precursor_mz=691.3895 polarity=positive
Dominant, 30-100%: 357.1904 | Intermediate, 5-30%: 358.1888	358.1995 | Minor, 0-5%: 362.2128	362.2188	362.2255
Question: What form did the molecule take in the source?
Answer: [2M+Na]+
Question: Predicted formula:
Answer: C17H26N4O3
Question: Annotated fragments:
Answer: 357.1904 C17H26N4NaO3+
Question: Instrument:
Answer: Bruker timsTOF Pro 2
Question: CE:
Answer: 40 eV
Question: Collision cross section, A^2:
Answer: 256.8
